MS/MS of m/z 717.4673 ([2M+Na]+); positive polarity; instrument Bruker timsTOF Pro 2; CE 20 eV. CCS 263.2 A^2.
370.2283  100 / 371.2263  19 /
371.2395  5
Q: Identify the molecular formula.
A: C17H31F2N3O2
Q: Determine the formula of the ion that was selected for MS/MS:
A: C34H62F4N6NaO4+
